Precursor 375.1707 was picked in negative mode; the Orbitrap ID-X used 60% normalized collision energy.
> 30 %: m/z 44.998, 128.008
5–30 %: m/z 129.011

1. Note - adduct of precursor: [M+Cl]-
2. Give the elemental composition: C18H24N6O
3. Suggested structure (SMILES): Cc1cccc(NC(=O)N2CCN(c3cnnc(N(C)C)c3)CC2)c1
